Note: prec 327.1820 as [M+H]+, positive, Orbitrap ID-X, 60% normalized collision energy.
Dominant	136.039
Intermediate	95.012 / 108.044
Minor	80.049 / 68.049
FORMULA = C18H22N4O2
SMILES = COc1ncccc1C(=O)N1C2CCC1CC(n1cc(C)cn1)C2
